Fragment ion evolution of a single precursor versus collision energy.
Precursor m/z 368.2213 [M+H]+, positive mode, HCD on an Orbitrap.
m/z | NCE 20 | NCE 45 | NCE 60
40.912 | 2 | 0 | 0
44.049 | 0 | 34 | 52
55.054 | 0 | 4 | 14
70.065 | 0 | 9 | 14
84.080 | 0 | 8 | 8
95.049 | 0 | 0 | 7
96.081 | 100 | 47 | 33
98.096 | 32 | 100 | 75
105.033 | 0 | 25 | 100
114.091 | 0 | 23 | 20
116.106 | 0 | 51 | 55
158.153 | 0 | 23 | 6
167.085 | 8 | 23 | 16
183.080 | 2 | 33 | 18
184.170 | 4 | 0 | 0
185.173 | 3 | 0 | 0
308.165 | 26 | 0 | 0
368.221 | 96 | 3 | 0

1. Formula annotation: C23H29NO3
2. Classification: Benzenoids > Benzene and substituted derivatives > Diphenylmethanes
3. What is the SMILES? c1ccccc1C(OCCC)(C(=O)OC1CCN(C)CC1)c1ccccc1
4. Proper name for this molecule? Propiverine
